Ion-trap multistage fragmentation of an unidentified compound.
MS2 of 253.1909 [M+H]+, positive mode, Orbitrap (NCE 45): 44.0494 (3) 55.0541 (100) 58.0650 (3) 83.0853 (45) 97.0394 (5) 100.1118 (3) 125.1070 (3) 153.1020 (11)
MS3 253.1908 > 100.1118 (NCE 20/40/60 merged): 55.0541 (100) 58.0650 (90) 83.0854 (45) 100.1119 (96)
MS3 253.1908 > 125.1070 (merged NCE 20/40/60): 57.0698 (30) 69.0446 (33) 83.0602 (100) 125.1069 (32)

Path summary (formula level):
C14H25N2O2+ -(C8H11NO2)-> C6H14N+
C14H25N2O2+ -(C7H12O2)-> C7H13N2+
- Candidate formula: C14H24N2O2
- Best-matching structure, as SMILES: CC(C)CC1COC(C2=NC(CC(C)C)CO2)=N1
- Identify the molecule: (4R,4'R)-4,4'-Diisobutyl-4,4',5,5'-tetrahydro-2,2'-bioxazole
